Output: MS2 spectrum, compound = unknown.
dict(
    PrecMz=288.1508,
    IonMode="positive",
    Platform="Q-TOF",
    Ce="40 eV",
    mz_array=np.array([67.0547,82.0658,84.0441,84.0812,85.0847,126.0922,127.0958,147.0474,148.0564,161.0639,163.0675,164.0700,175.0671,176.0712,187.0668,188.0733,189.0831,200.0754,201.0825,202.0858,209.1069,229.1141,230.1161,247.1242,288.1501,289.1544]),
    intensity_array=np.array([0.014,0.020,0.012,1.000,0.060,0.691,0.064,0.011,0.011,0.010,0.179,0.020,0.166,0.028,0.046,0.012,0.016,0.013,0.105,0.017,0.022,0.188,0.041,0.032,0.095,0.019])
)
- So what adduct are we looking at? [M+H]+
- Which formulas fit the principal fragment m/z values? 229.1141 C14H14FN2+; 175.0671 C10H8FN2+; 163.0675 C9H8FN2+; 126.0922 C7H12NO+; 84.0812 C5H10N+
- Which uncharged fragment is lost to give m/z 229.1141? C2H5NO
- Which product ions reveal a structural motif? 84.0812 = tetrahydropyridinium (piperidine type)
- From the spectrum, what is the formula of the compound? C16H18FN3O
- SMILES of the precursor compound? CC(=O)NC1CCCN(c2ccnc3cc(F)ccc23)C1
- Molecule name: N-[1-(7-fluoroquinolin-4-yl)piperidin-3-yl]acetamide
